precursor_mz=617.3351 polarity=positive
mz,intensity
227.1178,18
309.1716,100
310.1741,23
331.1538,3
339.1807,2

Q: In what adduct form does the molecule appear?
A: [2M+H]+
Q: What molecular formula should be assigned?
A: C18H20N4O
Q: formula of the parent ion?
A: C36H41N8O2+
Q: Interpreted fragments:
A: 309.1716 C18H21N4O+; 227.1178 C14H15N2O+
Q: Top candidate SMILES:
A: c1nn(C)cc1C1CCCN1C(=O)Cc1c[nH]c2ccccc12
Q: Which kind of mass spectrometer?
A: Bruker timsTOF Pro 2
Q: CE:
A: 20 eV
Q: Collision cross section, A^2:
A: 231.8
